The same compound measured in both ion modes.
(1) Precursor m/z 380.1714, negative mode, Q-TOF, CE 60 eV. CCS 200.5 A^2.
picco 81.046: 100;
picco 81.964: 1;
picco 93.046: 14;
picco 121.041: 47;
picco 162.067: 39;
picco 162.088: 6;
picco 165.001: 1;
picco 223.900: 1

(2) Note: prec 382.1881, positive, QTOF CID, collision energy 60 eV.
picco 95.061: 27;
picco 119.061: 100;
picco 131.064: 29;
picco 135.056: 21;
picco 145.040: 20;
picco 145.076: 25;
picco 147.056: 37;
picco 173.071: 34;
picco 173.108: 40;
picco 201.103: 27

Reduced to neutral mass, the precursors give 381.1787 from 380.1714 as [M-H]-, 381.1808 from 382.1881 as [M+H]+.
- Molecular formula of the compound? C20H23N5O3
- What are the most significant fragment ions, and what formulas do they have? from the [M+H]+ precursor, 173.108 C11H13N2+, 173.071 C10H9N2O+, 147.056 C8H7N2O+, 119.061 C7H7N2+, 95.061 C5H7N2+
- Resolved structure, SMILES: Cc1cnn(Cc2cc(C(=O)Nc3ccccc3N3CCC(O)CC3)no2)c1
